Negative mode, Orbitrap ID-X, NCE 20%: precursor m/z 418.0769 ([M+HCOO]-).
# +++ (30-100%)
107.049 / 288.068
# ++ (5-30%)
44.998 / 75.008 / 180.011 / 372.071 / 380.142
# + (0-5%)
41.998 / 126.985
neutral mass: 373.0806
precursor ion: C20H20NO5S2-
fragments: 372.071 C19H18NO3S2-, 180.011 C8H6NO2S-, 107.049 C7H7O-, 41.998 CNO-
neutral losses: CH2O2 (formic acid from the adduct) to 372.071
diagnostic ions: 41.998 = cyanate
formula: C19H19NO3S2
rdbe: 11
groups: amide; alcohol; benzene ring; thiophene
smiles: Cc1ccccc1OCC(=O)NCC(O)(c1cccs1)c1cccs1
